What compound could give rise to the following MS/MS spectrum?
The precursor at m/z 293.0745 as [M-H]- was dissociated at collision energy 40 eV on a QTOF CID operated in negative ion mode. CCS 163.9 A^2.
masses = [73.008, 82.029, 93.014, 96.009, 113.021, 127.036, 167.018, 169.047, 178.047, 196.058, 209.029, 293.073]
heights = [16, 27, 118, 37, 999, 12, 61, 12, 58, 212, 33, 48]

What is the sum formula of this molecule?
C14H12F2N2O3
Identified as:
N-cyclopropyl-N-(2,5-dioxopyrrolidin-3-yl)-3,4-difluorobenzamide
2D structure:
O=C1CC(N(C(=O)c2ccc(F)c(F)c2)C2CC2)C(=O)N1
